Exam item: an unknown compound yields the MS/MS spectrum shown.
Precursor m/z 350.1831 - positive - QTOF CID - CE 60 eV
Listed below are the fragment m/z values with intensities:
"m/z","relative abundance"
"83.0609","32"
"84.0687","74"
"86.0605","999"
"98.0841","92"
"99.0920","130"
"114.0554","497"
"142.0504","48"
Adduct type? [M+H]+. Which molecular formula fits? C16H23N5O4. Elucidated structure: CN1CCN(C(=O)CN2CCOCC2=O)CC1c1nc(C2CC2)no1.
